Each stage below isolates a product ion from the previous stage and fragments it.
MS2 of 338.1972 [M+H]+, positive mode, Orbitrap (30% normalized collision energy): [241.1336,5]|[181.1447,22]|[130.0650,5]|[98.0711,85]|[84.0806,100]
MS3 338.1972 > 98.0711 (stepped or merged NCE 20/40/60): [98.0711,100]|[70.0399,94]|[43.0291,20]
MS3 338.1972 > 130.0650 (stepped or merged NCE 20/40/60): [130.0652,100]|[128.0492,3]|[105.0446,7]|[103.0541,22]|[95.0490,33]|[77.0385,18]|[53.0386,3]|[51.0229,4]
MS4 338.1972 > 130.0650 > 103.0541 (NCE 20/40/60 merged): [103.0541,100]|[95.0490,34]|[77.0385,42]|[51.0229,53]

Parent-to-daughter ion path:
C19H24N5O+ -(C15H16N2O)-> C4H8N3+
C19H24N5O+ -(C10H16N4O)-> C9H8N+ -(CHN)-> C8H7+
{"formula": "C19H23N5O", "smiles": "CCn1cnnc1C1CCCCN1C(=O)Cc1c[nH]c2ccccc12", "name": "1-[2-(4-ETHYL-4H-1,2,4-TRIAZOL-3-YL)PIPERIDIN-1-YL]-2-(1H-INDOL-3-YL)ETHAN-1-ONE"}
